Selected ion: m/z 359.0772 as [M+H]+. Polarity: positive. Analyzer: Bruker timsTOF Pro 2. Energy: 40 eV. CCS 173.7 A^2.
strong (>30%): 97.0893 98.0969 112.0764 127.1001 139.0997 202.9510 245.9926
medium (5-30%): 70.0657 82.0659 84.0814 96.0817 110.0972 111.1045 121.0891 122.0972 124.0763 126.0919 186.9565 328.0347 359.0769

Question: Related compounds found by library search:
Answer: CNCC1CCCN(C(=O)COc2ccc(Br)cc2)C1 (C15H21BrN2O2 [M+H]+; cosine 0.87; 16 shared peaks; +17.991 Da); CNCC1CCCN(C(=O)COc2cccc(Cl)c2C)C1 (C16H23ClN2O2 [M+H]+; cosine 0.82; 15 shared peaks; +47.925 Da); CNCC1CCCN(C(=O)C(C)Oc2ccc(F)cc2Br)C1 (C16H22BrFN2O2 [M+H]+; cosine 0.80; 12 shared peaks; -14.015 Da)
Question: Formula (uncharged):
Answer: C15H20BrFN2O2
Question: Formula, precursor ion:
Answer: C15H21BrFN2O2+
Question: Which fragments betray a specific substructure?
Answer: 84.0814 = tetrahydropyridinium (piperidine type)
Question: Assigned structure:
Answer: CNCC1CCCN(C(=O)COc2ccc(Br)cc2F)C1
